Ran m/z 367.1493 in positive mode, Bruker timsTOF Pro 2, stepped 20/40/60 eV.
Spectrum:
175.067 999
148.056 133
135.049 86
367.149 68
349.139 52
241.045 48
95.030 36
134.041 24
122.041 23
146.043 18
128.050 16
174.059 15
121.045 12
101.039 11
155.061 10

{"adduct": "[M+H]+", "neutral_losses": "H2O (water) to 349.139", "formula": "C18H23FN2O3S", "smiles": "O=S(=O)(Cc1ccn(-c2ccc(F)cc2)n1)CC(O)C1CCCCC1"}
